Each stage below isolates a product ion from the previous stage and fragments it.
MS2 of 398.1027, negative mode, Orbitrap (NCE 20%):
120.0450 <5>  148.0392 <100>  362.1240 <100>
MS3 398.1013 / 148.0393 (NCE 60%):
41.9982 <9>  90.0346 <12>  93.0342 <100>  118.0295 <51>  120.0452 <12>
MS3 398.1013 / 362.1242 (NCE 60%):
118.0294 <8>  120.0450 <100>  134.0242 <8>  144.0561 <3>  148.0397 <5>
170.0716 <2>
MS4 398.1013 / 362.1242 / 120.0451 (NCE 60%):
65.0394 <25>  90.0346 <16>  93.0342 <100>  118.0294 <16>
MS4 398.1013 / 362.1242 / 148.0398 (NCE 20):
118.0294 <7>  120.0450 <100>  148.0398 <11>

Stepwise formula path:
C19H17ClN5O3-, minus ClH gives C19H16N5O3-, minus C12H10N4O2 gives C7H6NO-
C19H17ClN5O3-, minus ClH gives C19H16N5O3-, minus C11H10N4O gives C8H6NO2-
- In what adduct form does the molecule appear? [M+Cl]-
- What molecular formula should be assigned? C19H17N5O3
- Report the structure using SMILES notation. O=c1oc2ccccc2n1CC(=O)NCc1cc(-c2cccnc2)nn1C
